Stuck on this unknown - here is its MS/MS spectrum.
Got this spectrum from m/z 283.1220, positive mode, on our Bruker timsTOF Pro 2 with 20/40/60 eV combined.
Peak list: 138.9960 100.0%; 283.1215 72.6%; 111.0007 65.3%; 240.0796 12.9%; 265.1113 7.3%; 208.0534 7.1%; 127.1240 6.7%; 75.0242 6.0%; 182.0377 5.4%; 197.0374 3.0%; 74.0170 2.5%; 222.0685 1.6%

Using [M+H]+, the arithmetic 283.1220 - 1.0073 gives 282.1147 Da for M.
Accurate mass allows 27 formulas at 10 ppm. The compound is C14H19ClN2O2 (+4.3 ppm, 6 rings plus double bonds).
Consistent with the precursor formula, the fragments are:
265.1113 C14H18ClN2O+, loss of water (H2O)
240.0796 C12H15ClNO2+, loss of C2H5N
208.0534 C11H11ClNO+, loss of C3H9NO
138.9960 C7H4ClO+, loss of C7H16N2O
127.1240 C7H15N2+, loss of C7H5ClO2
111.0007 C6H4Cl+, loss of C8H16N2O2
75.0242 C6H3+, loss of C8H17ClN2O2
Portions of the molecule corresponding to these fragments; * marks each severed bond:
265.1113 *C(C)CN1CCN(C(=O)c2ccc(Cl)cc2)CC1
208.0534 *CCN(CC*)C(=O)c1ccc(Cl)cc1
138.9960 *C(=O)c1ccc(Cl)cc1
127.1240 *C(C)CN1CCN(*)CC1
Verdict: CC(O)CN1CCN(C(=O)c2ccc(Cl)cc2)CC1 (formula C14H19ClN2O2).
